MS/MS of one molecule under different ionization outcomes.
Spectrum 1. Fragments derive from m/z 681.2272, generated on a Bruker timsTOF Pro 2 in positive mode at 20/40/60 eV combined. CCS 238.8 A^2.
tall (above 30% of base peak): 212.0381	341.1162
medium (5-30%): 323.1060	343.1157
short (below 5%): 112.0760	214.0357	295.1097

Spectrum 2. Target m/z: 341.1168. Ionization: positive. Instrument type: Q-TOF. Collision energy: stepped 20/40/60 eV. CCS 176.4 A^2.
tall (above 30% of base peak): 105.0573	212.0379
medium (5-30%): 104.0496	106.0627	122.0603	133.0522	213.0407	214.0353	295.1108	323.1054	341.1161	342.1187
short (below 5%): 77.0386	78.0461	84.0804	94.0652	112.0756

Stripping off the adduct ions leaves 340.1100 from 681.2272 as [2M+H]+; 340.1095 from 341.1168 as [M+H]+.
1. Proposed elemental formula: C15H20N2O5S
2. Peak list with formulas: from the [2M+H]+ precursor, 341.1162 C15H21N2O5S+; 323.1060 C15H19N2O4S+; 295.1097 C14H19N2O3S+; 212.0381 C9H10NO3S+; 112.0760 C6H10NO+
3. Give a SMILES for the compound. Cc1ccc(C(=O)N2CCCC(C(=O)O)C2)cc1NS(C)(=O)=O
